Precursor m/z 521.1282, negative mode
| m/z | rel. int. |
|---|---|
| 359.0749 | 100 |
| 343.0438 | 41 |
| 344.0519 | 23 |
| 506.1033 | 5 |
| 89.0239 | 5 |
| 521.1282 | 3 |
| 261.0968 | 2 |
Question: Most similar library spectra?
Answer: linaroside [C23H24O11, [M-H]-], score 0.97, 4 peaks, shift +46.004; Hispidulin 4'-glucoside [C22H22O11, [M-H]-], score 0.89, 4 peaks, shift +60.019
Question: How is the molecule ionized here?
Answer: [M-H]-
Question: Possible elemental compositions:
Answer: C15H23ClN10O9 (+3.2 ppm), C24H26O13 (-3.6 ppm), C11H27ClF4N10O3S2 (+4.0 ppm); 290 CHNOPSFCl formulas within 5 ppm
Question: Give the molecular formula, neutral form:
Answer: C24H26O13
Question: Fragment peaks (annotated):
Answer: 506.1033 C23H22O13-, 359.0749 C18H15O8-, 344.0519 C17H12O8-, 343.0438 C17H11O8-, 89.0239 C3H5O3-
Question: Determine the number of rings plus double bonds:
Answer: 12
Question: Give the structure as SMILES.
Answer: COc1cc(OC)c(-c2coc3cc(OC4OC(CO)C(O)C(O)C4O)c(OC)c(O)c3c2=O)cc1O
Question: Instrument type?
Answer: Orbitrap ID-X
Question: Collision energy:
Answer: 30% (normalized)
